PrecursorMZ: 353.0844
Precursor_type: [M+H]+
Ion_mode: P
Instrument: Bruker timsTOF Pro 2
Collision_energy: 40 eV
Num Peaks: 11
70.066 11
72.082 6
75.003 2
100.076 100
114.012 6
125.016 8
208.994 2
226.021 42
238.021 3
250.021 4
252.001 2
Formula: C15H17ClN4O2S
Smiles: CN1CCOC(C(=O)Nc2nnc(Cc3ccc(Cl)cc3)s2)C1
